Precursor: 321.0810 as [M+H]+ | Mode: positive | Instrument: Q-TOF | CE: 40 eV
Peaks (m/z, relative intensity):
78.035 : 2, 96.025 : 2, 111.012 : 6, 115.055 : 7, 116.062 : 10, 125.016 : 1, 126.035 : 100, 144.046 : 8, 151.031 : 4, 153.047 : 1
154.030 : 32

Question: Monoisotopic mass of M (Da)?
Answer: 320.0728
Question: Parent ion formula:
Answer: C16H15ClFN2O2+
Question: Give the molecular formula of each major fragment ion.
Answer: 154.030 C7H5FNO2+; 151.031 C9H8Cl+; 126.035 C6H5FNO+; 116.062 C9H8+; 115.055 C9H7+
Question: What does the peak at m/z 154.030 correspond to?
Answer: C7H5FNO2+
Question: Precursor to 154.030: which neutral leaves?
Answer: C9H10ClN
Question: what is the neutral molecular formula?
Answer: C16H14ClFN2O2
Question: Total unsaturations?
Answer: 10
Question: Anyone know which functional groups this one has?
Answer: amide; methoxy; benzene ring; pyridine; aryl fluoride; aryl chloride
Question: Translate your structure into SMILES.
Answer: COc1cnc(C(=O)N2CC(c3cccc(Cl)c3)C2)c(F)c1
